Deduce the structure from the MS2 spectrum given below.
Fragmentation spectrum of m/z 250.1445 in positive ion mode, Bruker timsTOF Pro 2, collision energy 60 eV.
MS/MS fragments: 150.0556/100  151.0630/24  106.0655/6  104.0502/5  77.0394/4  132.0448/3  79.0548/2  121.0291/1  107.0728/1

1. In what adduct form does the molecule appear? [M+H]+
2. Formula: C14H19NO3
3. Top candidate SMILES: CN(C)c1cccc(C(=O)OCC2CCCO2)c1
